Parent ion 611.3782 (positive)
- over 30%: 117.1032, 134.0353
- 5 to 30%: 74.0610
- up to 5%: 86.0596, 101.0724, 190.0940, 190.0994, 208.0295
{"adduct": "[2M+H]+", "formula": "C15H23N5O2", "precursor_ion": "C30H47N10O4+", "fragments": "134.0353 C6H4N3O+; 117.1032 C5H13N2O+; 74.0610 C3H8NO+", "groups": "amide, nitrile, urea", "smiles": "CNC(=O)CCN(C)C(=O)Nc1cc(C#N)cn1C(C)(C)C", "name": "3-{[(1-tert-butyl-4-cyano-1H-pyrrol-2-yl)carbamoyl](methyl)amino}-N-methylpropanamide", "instrument": "Bruker timsTOF Pro 2", "collision_energy": "60 eV", "ccs": "235.3"}
